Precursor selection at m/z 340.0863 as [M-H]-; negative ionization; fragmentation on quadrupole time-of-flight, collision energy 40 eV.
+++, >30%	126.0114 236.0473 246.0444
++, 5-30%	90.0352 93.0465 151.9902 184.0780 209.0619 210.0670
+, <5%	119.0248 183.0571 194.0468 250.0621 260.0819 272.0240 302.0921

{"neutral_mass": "341.0931", "precursor_ion": "C18H15ClN3O2-", "fragments": "246.0444 C12H9ClN3O-; 236.0473 C13H6N3O2-; 210.0670 C12H8N3O-; 126.0114 C6H5ClN-; 93.0465 C5H5N2-", "formula": "C18H16ClN3O2", "rdbe": "12", "groups": "amide, benzene ring, pyridine, aryl chloride, alkyne", "smiles": "Clc1cc(NC(=O)CCCC#C)ccc1C(=O)Nc1cccnc1"}
